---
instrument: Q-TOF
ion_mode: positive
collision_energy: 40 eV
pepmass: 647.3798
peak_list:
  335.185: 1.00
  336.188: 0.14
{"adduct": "[2M+Na]+", "neutral_mass": "312.1950", "formula": "C18H24N4O"}
